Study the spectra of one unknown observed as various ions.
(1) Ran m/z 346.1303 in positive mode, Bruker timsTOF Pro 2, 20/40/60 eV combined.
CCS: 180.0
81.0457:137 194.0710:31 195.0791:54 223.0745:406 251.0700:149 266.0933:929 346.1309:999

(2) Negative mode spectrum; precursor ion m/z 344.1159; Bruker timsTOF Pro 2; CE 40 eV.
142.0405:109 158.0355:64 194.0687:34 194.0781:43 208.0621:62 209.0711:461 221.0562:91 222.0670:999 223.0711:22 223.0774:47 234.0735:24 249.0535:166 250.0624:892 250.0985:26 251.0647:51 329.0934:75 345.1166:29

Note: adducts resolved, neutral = 345.1230 from 346.1303 as [M+H]+; 345.1232 from 344.1159 as [M-H]-.
Identify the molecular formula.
C19H15N5O2
Note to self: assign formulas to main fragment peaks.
from the [M+H]+ precursor, 266.0933 C15H12N3O2+; 251.0700 C14H9N3O2+; 194.0710 C12H8N3+; 81.0457 C4H5N2+
2D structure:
COc1ccc(-n2c(NC(=O)c3ccncn3)nc3ccccc32)cc1
What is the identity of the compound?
N-[1-(4-methoxyphenyl)-1H-1,3-benzodiazol-2-yl]pyrimidine-4-carboxamide
